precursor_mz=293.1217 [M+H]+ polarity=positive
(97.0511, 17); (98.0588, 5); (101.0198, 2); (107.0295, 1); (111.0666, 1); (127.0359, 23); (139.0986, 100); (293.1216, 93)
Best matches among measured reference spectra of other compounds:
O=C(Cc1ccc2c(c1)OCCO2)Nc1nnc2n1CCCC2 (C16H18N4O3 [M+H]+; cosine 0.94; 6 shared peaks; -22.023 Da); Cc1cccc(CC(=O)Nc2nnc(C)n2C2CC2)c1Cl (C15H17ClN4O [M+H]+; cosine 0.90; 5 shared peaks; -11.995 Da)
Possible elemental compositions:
C9H12N10O2 (-0.2 ppm), C14H14F2N4O (+2.9 ppm), C11H21ClN4OS (+6.7 ppm), C11H18F2N4OS (-8.6 ppm); 30 CHNOPSFCl formulas within 10 ppm
Give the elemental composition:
C14H14F2N4O
Precursor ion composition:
C14H15F2N4O+
Structural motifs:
amide; benzene ring; aryl fluoride
Identify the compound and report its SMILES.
O=C(Cc1ccc(F)c(F)c1)Nc1nnc2n1CCCC2
MS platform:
Bruker timsTOF Pro 2
Energy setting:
20/40/60 eV combined
Collision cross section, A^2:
165.2
